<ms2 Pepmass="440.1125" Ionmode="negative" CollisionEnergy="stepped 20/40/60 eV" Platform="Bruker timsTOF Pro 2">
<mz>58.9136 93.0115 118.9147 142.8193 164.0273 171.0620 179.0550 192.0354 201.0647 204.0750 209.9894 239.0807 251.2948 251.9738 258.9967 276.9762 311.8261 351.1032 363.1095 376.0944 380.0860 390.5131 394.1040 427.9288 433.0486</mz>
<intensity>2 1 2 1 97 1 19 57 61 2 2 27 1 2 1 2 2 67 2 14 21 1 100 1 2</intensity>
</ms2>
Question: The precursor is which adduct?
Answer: [M+HCOO]-
Question: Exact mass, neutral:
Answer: 395.1149
Question: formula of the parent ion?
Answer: C21H19ClN5O4-
Question: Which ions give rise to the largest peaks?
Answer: 394.1040 C20H17ClN5O2-; 351.1032 C19H16ClN4O-; 192.0354 C9H7ClN3-
Question: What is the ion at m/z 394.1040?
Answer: C20H17ClN5O2-
Question: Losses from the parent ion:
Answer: CH2O2 (formic acid from the adduct) to 394.1040
Question: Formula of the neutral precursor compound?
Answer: C20H18ClN5O2
Question: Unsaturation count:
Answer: 14
Question: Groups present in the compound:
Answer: amide; benzene ring; aryl chloride
Question: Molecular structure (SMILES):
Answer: Cc1c(C(=O)N2Cc3ccccc3CC2C(N)=O)nnn1-c1cccc(Cl)c1
